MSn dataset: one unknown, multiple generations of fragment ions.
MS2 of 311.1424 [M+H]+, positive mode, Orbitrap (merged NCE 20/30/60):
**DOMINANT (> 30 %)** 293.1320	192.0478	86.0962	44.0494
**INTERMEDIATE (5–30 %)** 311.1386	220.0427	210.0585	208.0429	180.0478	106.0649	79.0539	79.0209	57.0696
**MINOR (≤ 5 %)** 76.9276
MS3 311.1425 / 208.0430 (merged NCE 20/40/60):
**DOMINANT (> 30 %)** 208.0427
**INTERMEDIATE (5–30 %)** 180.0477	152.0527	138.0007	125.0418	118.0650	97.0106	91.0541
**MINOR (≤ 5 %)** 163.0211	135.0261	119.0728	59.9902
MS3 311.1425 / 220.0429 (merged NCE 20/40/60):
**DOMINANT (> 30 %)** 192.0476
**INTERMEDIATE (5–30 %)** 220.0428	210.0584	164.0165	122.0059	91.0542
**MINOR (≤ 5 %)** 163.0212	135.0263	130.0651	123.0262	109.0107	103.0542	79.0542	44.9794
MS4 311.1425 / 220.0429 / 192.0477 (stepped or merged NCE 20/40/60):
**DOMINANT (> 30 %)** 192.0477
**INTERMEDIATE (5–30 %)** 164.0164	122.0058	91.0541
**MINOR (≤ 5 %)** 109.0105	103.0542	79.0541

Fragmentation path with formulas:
C15H23N2O3S+, minus C5H13NO gives C10H10NO2S+
C15H23N2O3S+, minus C4H13NO gives C11H10NO2S+, minus CO gives C10H10NOS+
- Molecular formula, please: C15H22N2O3S
- 2D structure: C1CCCc2c1sc(NC(=O)CNCCCC)c2C(=O)O
